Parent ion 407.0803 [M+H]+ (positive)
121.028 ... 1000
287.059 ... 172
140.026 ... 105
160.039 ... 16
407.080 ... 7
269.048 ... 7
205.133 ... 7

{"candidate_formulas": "C13H24Cl2N2O6S (-0.5 ppm), C22H15ClN2O4 (+2.4 ppm), C16H21F2N2O2PS2 (-4.9 ppm); 124 CHNOPSFCl formulas within 5 ppm", "formula": "C22H15ClN2O4", "fragments": "287.059 C15H12ClN2O2+; 140.026 C7H7ClN+; 121.028 C7H5O2+", "smiles": "Clc1ccc(NC(=O)c2ccccc2O)c(CN2C(=O)c3ccccc3C2=O)c1", "name": "CPPHA", "instrument": "Orbitrap ID-X", "collision_energy": "NCE 20%"}
